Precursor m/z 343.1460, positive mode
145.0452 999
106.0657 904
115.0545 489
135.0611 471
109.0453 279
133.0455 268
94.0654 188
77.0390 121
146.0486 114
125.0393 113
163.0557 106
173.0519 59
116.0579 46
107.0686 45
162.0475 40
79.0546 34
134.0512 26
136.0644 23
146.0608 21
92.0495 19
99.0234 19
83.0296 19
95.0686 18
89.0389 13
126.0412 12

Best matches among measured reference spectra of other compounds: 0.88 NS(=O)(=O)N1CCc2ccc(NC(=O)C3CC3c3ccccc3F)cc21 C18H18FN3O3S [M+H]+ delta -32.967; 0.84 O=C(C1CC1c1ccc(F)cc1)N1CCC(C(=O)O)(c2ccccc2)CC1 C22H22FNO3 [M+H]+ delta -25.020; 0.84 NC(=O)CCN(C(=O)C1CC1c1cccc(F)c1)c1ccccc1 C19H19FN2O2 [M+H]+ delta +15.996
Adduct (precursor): [M+H]+
Which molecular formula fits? C19H19FN2O3
Molecular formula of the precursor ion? C19H20FN2O3+
Are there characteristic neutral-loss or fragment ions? 109.0453 = fluorobenzyl, 77.0390 = phenyl
Annotation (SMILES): COC(=O)NCc1ccc(NC(=O)C2CC2c2cccc(F)c2)cc1
Instrument: Bruker timsTOF Pro 2
Collision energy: 60 eV
CCS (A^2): 193.8
